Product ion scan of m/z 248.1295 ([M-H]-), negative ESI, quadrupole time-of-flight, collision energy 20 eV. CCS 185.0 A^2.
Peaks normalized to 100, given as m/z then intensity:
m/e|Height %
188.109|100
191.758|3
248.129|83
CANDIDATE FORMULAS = C14H19NO3 (+1.1 ppm), C11H20FNO4 (-3.5 ppm), C8H20N5O2P (+5.3 ppm); 8 CHNOPSFCl formulas within 10 ppm
FORMULA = C14H19NO3
GROUPS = amide; alcohol; benzene ring
SMILES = C(NC(=O)c1cc(C)cc(C)c1)C1COCC1O
NAME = rac-N-{[(3R,4R)-4-hydroxyoxolan-3-yl]methyl}-3,5-dimethylbenzamide
